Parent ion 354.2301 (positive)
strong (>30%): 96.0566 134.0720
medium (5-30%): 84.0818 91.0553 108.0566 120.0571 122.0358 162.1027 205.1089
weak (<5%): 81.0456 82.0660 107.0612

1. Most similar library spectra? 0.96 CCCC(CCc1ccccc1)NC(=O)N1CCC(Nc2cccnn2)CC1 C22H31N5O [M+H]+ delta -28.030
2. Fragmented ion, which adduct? [M+H]+
3. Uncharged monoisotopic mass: 353.2216
4. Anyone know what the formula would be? C20H27N5O
5. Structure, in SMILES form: CC(CCc1ccccc1)NC(=O)N1CCC(Nc2cccnn2)CC1
6. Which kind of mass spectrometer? Bruker timsTOF Pro 2
7. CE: 60 eV
8. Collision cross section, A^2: 182.1
